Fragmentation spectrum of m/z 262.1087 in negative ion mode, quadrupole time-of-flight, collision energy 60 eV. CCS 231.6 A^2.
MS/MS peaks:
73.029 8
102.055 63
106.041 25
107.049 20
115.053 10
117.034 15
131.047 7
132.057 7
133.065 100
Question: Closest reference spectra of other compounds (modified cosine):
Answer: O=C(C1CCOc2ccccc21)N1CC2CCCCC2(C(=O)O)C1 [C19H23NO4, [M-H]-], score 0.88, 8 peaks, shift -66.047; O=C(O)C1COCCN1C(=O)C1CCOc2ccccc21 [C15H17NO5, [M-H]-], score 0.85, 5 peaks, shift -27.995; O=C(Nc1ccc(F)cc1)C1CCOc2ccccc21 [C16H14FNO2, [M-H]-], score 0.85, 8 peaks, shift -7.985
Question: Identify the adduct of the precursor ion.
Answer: [M-H]-
Question: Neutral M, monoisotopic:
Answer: 263.1158
Question: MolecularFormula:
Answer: C14H17NO4
Question: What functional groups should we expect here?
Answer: carboxylic acid; amide; benzene ring
Question: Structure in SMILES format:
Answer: CC(CNC(=O)C1CCOc2ccccc21)C(=O)O
